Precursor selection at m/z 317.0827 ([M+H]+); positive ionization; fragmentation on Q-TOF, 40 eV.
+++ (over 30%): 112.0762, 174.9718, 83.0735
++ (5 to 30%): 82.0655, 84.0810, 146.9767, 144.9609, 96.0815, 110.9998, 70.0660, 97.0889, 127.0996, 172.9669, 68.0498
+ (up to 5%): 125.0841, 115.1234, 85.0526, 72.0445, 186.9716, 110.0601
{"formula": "C14H18Cl2N2O2", "rdbe": "6", "smiles": "CNCC1CCN(C(=O)COc2ccc(Cl)c(Cl)c2)C1"}
